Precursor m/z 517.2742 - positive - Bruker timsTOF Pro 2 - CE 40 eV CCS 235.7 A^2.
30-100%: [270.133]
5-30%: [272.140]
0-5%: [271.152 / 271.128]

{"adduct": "[2M+Na]+", "formula": "C12H17N5O"}
